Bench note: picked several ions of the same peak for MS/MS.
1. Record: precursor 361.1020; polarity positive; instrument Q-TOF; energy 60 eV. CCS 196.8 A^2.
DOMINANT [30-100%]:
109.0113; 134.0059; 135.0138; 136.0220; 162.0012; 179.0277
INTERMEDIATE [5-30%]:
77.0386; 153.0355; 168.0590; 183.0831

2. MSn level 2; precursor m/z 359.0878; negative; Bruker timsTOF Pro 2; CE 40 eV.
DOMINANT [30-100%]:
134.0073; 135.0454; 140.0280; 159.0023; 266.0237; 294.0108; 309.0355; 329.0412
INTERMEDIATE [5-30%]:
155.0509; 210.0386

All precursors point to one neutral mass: 360.0947 from 361.1020 as [M+H]+; 360.0951 from 359.0878 as [M-H]-.
1. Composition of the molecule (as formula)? C18H17FN2O3S
2. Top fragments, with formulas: from the [M+H]+ precursor, 179.0277 C8H7N2OS+; 162.0012 C8H4NOS+; 136.0220 C7H6NS+; 135.0138 C7H5NS+; 134.0059 C7H4NS+
3. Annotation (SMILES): COc1cc(F)c(C(C)NC(=O)c2ccc3ncsc3c2)cc1OC
